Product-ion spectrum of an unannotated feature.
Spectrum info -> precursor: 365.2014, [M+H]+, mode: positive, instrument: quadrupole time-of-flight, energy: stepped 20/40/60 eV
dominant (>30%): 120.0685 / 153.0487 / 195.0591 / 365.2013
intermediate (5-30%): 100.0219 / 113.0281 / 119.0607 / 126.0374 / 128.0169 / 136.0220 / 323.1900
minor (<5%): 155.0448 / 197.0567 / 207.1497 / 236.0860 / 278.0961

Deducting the [M+H]+ adduct from the precursor gives 365.2014 - 1.0073 = 364.1941 Da.
Q: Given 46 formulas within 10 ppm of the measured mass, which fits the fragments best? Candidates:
C15H29FN4O3S -0.9 ppm, 61%
C18H28N4O2S +2.3 ppm, 94%
C16H33N2O3PS -2.3 ppm, 61%
C13H29ClN8S +4.6 ppm, 82%
C11H25FN10OS +6.5 ppm, 92%
Equal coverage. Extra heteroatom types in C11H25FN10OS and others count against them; C18H28N4O2S stands (+2.3 ppm, RDBE 7).
What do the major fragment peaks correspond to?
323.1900 C16H27N4OS+, loss of ketene (C2H2O)
195.0591 C9H11N2OS+, loss of C9H18N2O
153.0487 C7H9N2S+, loss of C11H20N2O2
120.0685 C7H8N2+, loss of C11H21N2O2S
100.0219 C4H6NS+, loss of C14H23N3O2
Answer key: N-[4-({[(2S,3R)-2-tert-butyl-6-oxopiperidin-3-yl]amino}methyl)-1,3-thiazol-2-yl]-N-cyclopropylacetamide (C18H28N4O2S); SMILES CC(=O)N(c1nc(CNC2CCC(=O)NC2C(C)(C)C)cs1)C1CC1
